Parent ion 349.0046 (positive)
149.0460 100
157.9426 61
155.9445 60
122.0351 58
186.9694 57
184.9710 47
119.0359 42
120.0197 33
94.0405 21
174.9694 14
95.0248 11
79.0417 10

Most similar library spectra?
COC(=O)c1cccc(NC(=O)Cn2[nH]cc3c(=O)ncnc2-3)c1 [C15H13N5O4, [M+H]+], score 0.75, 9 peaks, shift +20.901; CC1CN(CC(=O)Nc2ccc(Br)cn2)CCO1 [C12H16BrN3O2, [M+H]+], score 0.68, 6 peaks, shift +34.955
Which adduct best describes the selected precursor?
[M+H]+
Molecular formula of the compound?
C12H9BrN6O2
Detected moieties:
amide; pyridine; pyrazole; pyrimidine; aryl bromide
In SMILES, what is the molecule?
O=C(Cn1[nH]cc2c(=O)ncnc1-2)Nc1ccc(Br)cn1
Chemical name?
N-(5-bromopyridin-2-yl)-2-{4-oxo-1H,2H,4H-pyrazolo[3,4-d]pyrimidin-1-yl}acetamide
Instrument:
Bruker timsTOF Pro 2
Collision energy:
60 eV
Collision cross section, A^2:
172.4
